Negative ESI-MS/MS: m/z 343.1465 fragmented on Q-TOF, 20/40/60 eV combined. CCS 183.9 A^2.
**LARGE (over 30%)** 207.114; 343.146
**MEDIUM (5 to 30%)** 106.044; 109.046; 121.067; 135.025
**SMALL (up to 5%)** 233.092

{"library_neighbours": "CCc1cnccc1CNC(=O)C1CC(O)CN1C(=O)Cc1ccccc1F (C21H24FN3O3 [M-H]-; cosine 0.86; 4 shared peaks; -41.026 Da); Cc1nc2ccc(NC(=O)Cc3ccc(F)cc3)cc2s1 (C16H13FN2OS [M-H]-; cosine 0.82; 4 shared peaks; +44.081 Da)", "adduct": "[M-H]-", "neutral_mass": "344.1536", "formula": "C19H21FN2O3", "precursor_ion": "C19H20FN2O3-", "fragments": "207.114 C11H15N2O2-, 135.025 C8H4FO-, 109.046 C7H6F-", "smiles": "c1cc(CC(=O)NCCNC(=O)c2ccc(OC)cc2C)ccc1F"}
